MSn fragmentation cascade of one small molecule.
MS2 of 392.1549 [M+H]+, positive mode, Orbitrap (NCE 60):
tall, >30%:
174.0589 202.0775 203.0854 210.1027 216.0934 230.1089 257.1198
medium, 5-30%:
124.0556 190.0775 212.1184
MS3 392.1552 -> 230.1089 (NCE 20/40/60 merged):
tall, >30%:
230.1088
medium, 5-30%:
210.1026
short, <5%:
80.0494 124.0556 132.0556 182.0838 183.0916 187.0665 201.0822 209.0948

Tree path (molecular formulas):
C18H23FN5O2S+ -(C5H10N2O2S)-> C13H13FN3+
What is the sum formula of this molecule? C18H22FN5O2S
Candidate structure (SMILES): O=S(=O)(N1CCCC1)N1CCN(c2ncnc(-c3ccccc3)c2F)CC1
